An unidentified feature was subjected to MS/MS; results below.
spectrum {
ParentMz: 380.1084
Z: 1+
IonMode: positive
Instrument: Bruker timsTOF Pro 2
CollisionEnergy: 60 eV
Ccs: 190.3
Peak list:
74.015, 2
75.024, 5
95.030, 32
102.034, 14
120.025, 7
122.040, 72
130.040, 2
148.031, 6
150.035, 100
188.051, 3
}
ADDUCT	[M+H]+
FORMULA	C17H18FN3O4S
SMILES	CCN(CC)S(=O)(=O)c1ccc(=O)n(Cc2nc3cc(F)ccc3o2)c1
NAME	N,N-diethyl-1-[(5-fluoro-1,3-benzoxazol-2-yl)methyl]-6-oxo-1,6-dihydropyridine-3-sulfonamide
